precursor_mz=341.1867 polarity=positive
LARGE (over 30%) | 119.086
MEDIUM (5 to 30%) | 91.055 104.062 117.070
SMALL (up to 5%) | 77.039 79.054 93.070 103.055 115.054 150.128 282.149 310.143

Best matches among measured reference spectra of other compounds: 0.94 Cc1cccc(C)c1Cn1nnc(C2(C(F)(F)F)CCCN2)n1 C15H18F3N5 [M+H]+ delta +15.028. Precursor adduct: [M+H]+. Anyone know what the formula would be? C20H24N2O3. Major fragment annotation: 119.086 C9H11+; 117.070 C9H9+; 104.062 C8H8+; 103.055 C8H7+; 91.055 C7H7+. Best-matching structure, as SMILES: CCc1ccc(CN(C)C(=O)CNC(=O)COc2ccccc2)cc1. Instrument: Bruker timsTOF Pro 2. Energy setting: stepped 20/40/60 eV. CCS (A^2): 192.0.
